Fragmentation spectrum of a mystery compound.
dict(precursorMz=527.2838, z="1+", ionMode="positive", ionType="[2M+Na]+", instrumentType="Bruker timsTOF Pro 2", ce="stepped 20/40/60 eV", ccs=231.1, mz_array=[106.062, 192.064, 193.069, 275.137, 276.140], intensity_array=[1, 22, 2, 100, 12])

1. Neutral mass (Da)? 252.1474
2. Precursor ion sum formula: C26H40N4NaO6+
3. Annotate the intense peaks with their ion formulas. 275.137 C13H20N2NaO3+, 192.064 C8H11NNaO3+
4. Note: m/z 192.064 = C8H11NNaO3+
5. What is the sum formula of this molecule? C13H20N2O3
6. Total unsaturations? 5
7. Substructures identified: carboxylic acid; urea; pyrrolidine
8. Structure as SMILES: O=C(O)C(CNC(=O)N1CC2CC1C2)C1CCC1
